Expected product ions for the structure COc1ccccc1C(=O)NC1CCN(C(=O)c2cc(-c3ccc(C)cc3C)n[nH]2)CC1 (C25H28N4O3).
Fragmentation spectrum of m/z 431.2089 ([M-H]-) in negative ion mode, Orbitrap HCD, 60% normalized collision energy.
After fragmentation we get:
41.9980 311, 54.0343 51, 93.0339 1000, 118.0291 149, 135.0444 40, 136.0396 236, 149.0599 26, 162.0551 47, 190.0863 242, 280.1445 35, 431.2078 23
